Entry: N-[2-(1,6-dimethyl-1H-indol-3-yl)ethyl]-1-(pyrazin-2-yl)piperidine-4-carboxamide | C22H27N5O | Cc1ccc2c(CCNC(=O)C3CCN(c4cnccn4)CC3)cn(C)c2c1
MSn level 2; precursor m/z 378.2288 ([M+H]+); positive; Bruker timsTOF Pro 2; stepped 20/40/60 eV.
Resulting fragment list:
378.2298;1.00 = C22H28N5O+
172.1131;0.85 = C12H14N+
190.0982;0.54 = C10H12N3O+
157.0894;0.28 = C11H11N+
108.0562;0.27 = C5H6N3+
162.1034;0.23 = C9H12N3+
134.0721;0.09 = C7H8N3+
156.0816;0.06 = C11H10N+
